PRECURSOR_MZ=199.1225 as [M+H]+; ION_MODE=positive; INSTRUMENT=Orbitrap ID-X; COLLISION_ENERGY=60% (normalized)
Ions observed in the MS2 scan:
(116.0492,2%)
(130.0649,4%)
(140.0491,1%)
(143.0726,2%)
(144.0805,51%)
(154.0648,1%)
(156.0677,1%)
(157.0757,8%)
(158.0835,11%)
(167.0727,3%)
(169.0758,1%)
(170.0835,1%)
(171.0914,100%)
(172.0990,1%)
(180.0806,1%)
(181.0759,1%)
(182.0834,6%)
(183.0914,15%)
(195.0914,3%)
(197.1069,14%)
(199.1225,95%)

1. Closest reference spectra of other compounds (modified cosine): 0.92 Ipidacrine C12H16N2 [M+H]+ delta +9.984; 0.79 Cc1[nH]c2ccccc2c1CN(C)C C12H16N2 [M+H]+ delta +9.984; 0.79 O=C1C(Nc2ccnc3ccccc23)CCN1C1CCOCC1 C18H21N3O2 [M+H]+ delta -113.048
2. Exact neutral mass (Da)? 198.1157
3. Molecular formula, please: C13H14N2
4. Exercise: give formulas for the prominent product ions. 183.0914 C12H11N2+; 182.0834 C12H10N2+; 171.0914 C11H11N2+; 158.0835 C10H10N2+; 157.0757 C10H9N2+
5. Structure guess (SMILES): Nc1c2c(nc3ccccc13)CCCC2
6. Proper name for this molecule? Tacrine
